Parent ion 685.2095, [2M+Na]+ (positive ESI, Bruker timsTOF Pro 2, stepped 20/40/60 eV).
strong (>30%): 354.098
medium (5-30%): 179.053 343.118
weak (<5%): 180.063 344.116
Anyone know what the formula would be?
C17H18ClN3O2
What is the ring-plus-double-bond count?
10
